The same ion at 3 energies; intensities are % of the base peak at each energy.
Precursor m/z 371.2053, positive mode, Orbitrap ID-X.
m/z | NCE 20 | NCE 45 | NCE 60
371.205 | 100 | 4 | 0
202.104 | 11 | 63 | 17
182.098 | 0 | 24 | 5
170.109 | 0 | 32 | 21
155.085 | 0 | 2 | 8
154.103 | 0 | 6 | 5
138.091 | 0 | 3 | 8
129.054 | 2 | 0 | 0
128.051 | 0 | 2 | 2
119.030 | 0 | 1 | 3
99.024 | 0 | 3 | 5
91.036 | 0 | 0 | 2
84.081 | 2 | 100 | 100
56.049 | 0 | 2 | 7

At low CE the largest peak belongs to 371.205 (C18H26F3N4O+); by high CE, 84.081 (C5H10N+) is largest.
Which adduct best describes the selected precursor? [M+H]+
Annotate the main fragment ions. 202.104 C10H14F2NO+, 182.098 C10H13FNO+, 170.109 C8H13FN3+, 84.081 C5H10N+
Provide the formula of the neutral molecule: C18H25F3N4O
Report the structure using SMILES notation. CC(C)c1ncnc(N(C)C2CCCN(C(=O)C3CC(F)(F)C3)C2)c1F
